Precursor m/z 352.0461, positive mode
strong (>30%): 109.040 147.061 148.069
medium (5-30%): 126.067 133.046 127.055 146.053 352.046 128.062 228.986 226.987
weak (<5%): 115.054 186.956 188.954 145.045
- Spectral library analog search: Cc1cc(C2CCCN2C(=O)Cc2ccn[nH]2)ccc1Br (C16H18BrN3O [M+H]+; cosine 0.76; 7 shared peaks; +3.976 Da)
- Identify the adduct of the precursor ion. [M+H]+
- Top-ranked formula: C15H15BrFN3O
- Major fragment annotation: 148.069 C10H9F+, 147.061 C10H8F+, 133.046 C9H6F+, 126.067 C5H8N3O+, 109.040 C5H5N2O+
- Best-matching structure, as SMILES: Cc1cc(C(=O)NC2CC(c3ccc(F)c(Br)c3)C2)[nH]n1
- Instrument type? Bruker timsTOF Pro 2
- CE: 20/40/60 eV combined
- Collision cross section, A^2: 180.9
